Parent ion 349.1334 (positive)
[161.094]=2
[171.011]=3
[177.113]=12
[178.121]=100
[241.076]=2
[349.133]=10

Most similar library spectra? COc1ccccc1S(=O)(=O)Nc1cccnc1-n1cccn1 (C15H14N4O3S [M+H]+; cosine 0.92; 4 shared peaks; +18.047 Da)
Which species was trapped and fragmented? [M+H]+
What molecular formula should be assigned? C16H20N4O3S
Formula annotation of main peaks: 178.121 C9H14N4+, 177.113 C9H13N4+, 171.011 C7H7O3S+
Degree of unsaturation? 9
Write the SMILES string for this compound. COc1ccc(S(=O)(=O)NCc2ccnc(N3CCCC3)n2)cc1
MS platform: Orbitrap ID-X
Which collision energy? NCE 30%
